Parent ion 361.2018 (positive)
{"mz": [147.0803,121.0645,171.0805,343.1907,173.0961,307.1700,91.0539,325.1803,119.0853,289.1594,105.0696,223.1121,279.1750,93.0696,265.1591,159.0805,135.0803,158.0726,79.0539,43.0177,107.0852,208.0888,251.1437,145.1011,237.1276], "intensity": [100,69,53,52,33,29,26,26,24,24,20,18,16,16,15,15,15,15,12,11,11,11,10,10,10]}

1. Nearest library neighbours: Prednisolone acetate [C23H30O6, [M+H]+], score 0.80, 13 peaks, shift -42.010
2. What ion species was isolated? [M+H]+
3. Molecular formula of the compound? C21H28O5
4. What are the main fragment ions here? 343.1907 C21H27O4+; 325.1803 C21H25O3+; 307.1700 C21H23O2+; 173.0961 C12H13O+; 171.0805 C12H11O+; 147.0803 C10H11O+; 121.0645 C8H9O+; 91.0539 C7H7+
5. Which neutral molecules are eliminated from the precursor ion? H2O (water) to 343.1907; H4O2 (two waters) to 325.1803
6. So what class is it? Hydroxysteroids
7. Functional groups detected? ketone; alcohol; steroid-type tetracycle
8. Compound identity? prednisolone
9. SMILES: CC12C=CC(=O)C=C1CCC1C2C(O)CC2(C)C1CCC2(O)C(=O)CO
10. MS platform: Orbitrap ID-X
11. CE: merged NCE 15/20/60
